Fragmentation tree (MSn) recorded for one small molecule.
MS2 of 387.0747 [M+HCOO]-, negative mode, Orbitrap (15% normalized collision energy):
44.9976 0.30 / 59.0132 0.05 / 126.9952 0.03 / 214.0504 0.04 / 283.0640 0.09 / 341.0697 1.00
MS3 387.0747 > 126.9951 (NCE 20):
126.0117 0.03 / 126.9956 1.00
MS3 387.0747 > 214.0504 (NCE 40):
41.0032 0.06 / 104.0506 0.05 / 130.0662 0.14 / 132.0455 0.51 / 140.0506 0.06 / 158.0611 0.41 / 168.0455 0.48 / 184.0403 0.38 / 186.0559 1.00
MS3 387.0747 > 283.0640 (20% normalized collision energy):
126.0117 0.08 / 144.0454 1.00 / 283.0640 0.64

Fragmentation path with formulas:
C19H16ClN2O5- -(C13H12N2O4)-> C6H4ClO-
C19H16ClN2O5- -(C7H8ClNO2)-> C12H8NO3-
Formula	C18H15ClN2O3
Smiles	O=C(COc1ccc(Cl)cc1)NCc1cncc(-c2ccco2)c1
